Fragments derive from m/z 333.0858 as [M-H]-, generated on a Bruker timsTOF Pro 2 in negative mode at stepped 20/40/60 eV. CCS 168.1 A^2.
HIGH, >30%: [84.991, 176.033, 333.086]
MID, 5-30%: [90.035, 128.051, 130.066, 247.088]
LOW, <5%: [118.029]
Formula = C17H13F3N2O2
Name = 2-(1H-indol-3-yl)-N-[2-(trifluoromethoxy)phenyl]acetamide
Smiles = O=C(Cc1c[nH]c2ccccc12)Nc1ccccc1OC(F)(F)F
